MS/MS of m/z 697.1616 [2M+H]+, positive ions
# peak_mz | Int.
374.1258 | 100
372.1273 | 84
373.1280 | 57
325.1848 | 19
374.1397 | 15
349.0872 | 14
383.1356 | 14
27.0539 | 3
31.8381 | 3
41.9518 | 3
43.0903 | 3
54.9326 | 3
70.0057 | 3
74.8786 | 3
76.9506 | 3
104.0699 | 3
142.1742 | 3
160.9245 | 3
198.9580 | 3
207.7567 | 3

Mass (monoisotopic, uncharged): 348.0780. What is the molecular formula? C16H16N2O5S. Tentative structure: COc1cc(NC(=O)c2cnc(C3CCCO3)s2)ccc1C(=O)O. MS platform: Bruker timsTOF Pro 2. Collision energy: 20 eV. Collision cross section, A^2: 245.9.
